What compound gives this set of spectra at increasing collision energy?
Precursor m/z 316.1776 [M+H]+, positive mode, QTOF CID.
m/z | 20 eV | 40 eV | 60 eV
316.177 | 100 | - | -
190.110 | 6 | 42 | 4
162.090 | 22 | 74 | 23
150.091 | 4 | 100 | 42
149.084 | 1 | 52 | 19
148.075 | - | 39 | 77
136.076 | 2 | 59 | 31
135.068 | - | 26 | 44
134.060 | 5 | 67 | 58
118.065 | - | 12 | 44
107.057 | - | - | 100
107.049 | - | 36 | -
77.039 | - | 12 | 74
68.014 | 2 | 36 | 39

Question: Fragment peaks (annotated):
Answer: 190.110 C9H12N5+, 162.090 C10H12NO+, 150.091 C9H12NO+, 149.084 C7H9N4+, 148.075 C9H10NO+, 136.076 C8H10NO+, 135.068 C6H7N4+, 134.060 C8H8NO+
Question: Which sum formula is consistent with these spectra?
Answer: C16H21N5O2
Question: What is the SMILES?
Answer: CCn1nncc1C(=O)N1CCN(c2cccc(OC)c2)CC1
